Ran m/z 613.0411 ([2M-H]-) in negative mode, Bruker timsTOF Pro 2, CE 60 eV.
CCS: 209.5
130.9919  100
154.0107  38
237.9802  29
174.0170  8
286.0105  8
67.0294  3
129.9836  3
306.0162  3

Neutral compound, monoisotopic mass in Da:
307.0238
So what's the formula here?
C10H8F3N3O3S
Which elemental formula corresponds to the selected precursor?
C20H15F6N6O6S2-
Predicted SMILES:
FC(F)(F)c1ccc(O)c(NS(=O)(=O)c2cn[nH]c2)c1
